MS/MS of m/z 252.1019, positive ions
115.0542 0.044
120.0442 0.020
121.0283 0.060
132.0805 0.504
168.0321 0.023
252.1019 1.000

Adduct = [M+H]+
Formula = C16H13NO2
Fragments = 132.0805 C9H10N+, 121.0283 C7H5O2+, 115.0542 C9H7+
Groups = phenol; benzene ring
Smiles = Oc1ccccc1C1=NC2c3ccccc3CC2O1
Instrument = Orbitrap ID-X
Collision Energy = 20% (normalized)
